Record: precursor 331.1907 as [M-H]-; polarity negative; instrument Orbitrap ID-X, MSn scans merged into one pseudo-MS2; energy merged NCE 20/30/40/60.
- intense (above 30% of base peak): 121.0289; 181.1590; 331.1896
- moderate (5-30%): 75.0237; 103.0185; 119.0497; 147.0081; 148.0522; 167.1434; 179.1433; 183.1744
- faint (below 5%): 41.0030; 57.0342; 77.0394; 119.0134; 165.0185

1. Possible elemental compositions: C15H29ClN4O2 (+0.2 ppm), C15H28F4O3 (+1.6 ppm), C18H30F2OS (-1.7 ppm), C13H25FN6O3 (+2.3 ppm), C20H28O4 (-2.4 ppm); 11 CHNOPSFCl formulas within 5 ppm
2. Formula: C20H28O4
3. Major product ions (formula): 181.1590 C12H21O-, 121.0289 C7H5O2-, 75.0237 C6H3-
4. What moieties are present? carboxylic acid, ester, benzene ring
5. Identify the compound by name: 2-{[1-(4-butylcyclohexyl)ethoxy]carbonyl}benzoic acid
6. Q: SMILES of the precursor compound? CCCCC1CCC(C(C)OC(=O)c2ccccc2C(=O)O)CC1
